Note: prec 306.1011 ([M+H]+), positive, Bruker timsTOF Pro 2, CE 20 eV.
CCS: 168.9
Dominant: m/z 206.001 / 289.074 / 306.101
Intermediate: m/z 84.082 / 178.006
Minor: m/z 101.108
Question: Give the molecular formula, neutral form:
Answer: C15H16ClN3O2
Question: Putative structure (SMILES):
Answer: NC1CCN(C(=O)c2conc2-c2ccc(Cl)cc2)CC1
